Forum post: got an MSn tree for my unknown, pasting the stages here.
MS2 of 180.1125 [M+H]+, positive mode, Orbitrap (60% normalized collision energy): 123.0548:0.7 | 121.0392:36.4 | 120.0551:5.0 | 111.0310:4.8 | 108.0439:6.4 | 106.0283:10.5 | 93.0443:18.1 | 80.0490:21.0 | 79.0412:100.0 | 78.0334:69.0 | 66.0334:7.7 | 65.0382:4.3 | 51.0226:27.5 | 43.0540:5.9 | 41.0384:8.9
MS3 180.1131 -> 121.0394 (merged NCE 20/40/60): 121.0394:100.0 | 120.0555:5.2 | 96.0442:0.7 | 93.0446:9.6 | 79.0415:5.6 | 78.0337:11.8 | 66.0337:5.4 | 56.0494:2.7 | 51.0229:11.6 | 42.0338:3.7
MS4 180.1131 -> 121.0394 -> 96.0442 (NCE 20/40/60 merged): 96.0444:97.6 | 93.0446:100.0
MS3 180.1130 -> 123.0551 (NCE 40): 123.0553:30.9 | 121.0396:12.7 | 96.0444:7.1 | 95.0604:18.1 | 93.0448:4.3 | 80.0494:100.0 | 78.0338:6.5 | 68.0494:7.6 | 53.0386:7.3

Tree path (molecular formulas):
C9H14N3O+ -(C3H9N)-> C6H5N2O+
C9H14N3O+ -(C3H7N)-> C6H7N2O+
Deduce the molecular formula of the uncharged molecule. C9H13N3O. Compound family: Pyridines and derivatives / Pyridinecarboxylic acids and derivatives. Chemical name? iproniazid. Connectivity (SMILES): CC(C)NNC(=O)c1ccncc1.
